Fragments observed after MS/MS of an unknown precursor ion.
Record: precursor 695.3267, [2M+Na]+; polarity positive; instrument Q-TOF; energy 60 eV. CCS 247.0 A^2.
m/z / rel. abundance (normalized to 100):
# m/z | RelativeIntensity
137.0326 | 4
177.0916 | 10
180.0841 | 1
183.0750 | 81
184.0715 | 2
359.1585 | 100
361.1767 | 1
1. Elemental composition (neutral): C17H24N2O5
2. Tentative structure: CCOC(=O)NCCC(=O)NC(C)(C)c1ccc2c(c1)OCCO2
